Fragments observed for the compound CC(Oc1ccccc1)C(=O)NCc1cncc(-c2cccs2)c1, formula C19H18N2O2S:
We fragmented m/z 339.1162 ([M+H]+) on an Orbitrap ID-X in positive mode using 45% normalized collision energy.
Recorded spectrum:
LARGE (30-100%): 189.0480 [C10H9N2S+]
MEDIUM (5-30%): 174.0371 [C10H8NS+], 188.0527, 246.0823 [C13H14N2OS+]
SMALL (0-5%): 121.0645 [C8H9O+], 191.0637 [C10H11N2S+], 217.0795 [C12H13N2S+], 245.0745 [C13H13N2OS+], 339.1160 [C19H19N2O2S+]
